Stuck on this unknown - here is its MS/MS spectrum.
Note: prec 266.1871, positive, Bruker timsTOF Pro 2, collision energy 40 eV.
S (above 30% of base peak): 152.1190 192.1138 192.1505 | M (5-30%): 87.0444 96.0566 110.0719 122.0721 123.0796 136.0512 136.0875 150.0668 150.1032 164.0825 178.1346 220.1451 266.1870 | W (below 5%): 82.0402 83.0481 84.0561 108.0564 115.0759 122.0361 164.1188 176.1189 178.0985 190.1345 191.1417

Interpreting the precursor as [M+H]+ gives M = 266.1871 - 1.0073, i.e. 265.1798 Da.
8 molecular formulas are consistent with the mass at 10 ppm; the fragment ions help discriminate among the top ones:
C11H24FN3O3 -1.3 ppm, 95%
C14H23N3O2 +3.0 ppm, 100%
C12H28NO3P -3.2 ppm, 97%
Best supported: C14H23N3O2, mass error +3.0 ppm, RDBE 5.
Top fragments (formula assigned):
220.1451 C12H18N3O+, loss of ethanol (C2H6O)
192.1505 C11H18N3+, loss of C3H6O2
192.1138 C10H14N3O+, loss of C4H10O
178.1346 C10H16N3+, loss of C4H8O2
152.1190 C8H14N3+, loss of C6H10O2
150.0668 C7H8N3O+, loss of C7H16O
136.0875 C7H10N3+, loss of C7H14O2
110.0719 C5H8N3+, loss of C9H16O2
96.0566 C4H6N3+, loss of C10H18O2
Substructure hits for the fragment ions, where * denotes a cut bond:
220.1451 *C1(c2nnc3n2CC(C)(C)CC3)CCOC1
152.1190 *c1nnc2n1CC(C)(C)CC2
Hence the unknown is CCOC1(c2nnc3n2CC(C)(C)CC3)CCOC1, corresponding to C14H23N3O2.
